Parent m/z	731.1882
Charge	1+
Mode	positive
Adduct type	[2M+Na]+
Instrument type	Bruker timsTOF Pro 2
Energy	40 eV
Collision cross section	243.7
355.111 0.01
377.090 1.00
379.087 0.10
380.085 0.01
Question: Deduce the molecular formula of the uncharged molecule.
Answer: C14H18N4O5S
